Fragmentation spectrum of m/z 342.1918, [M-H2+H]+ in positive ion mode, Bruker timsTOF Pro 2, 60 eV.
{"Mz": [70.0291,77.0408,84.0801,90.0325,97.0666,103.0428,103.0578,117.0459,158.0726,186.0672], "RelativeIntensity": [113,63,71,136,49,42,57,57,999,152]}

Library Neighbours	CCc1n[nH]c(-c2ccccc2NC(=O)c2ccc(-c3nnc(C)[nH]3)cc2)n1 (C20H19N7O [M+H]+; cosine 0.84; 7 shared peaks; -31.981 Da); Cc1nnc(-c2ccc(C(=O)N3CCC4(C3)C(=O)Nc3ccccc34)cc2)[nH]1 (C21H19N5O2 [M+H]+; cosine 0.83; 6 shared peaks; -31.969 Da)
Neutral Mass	343.2008
Formula	C18H25N5O2
Smiles	C1COCCC1(CNC(=O)c1cccc(-c2n[nH]c(C)n2)c1)N(C)C
